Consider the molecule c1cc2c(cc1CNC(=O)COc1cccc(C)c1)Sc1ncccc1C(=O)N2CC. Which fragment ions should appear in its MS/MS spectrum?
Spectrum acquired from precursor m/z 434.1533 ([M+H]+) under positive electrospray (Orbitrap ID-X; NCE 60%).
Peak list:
(121.0646 0.06) "C8H9O+"; (196.0624 0.05) "C12H8N2O+"; (197.0706 0.05) "C12H9N2O+"; (198.0371 1.00) "C12H8NS+"; (199.0210 0.07); (213.0485 0.08) "C12H9N2S+"; (214.0324 0.04) "C12H8NOS+"; (226.0322 0.09) "C13H8NOS+"; (229.0430 0.18) "C12H9N2OS+"; (241.0431 0.30) "C13H9N2OS+"; (241.0784 0.05) "C14H13N2S+"; (257.0742 0.14) "C14H13N2OS+"; (269.0740 0.13) "C15H13N2OS+"
